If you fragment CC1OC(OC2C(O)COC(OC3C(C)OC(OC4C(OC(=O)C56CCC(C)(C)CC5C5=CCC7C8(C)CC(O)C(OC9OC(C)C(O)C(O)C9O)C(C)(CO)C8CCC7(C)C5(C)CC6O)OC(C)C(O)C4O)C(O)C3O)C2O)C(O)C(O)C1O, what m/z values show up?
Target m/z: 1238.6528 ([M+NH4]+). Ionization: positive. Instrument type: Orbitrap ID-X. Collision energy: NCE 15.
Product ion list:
>30%: m/z 487.342, 293.123
5-30%: m/z 651.410, 469.333, 279.108, 257.102, 239.091, 111.044
